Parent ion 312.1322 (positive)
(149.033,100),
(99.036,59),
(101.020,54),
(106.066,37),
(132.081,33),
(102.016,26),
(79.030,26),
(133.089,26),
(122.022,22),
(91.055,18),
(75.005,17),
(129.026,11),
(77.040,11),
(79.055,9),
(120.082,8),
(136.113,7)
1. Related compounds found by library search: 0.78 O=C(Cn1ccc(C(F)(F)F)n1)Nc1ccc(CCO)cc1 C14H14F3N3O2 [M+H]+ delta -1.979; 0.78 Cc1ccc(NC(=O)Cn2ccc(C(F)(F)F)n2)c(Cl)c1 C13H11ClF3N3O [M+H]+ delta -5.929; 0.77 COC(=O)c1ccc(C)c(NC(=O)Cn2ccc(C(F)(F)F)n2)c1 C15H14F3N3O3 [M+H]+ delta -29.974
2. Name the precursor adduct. [M+H]+
3. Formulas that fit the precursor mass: C15H16F3N3O (+1.2 ppm), C11H23FN3O2PS (+5.3 ppm), C10H17N9OS (-8.9 ppm); 36 CHNOPSFCl formulas within 10 ppm
4. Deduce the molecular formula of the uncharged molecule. C15H16F3N3O
5. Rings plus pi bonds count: 8
6. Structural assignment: CC(C)c1cccc(NC(=O)Cn2ccc(C(F)(F)F)n2)c1
7. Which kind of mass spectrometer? Bruker timsTOF Pro 2
8. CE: 60 eV
9. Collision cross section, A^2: 174.0
